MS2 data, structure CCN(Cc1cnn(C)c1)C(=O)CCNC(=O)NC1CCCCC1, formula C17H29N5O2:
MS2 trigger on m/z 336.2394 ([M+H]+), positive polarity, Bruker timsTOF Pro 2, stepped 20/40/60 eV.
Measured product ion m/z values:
#,mz,Relative %
1,95.061,100
2,100.113,2
3,129.103,4
4,155.082,3
5,211.156,25
6,237.135,6
Collision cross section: 191.2
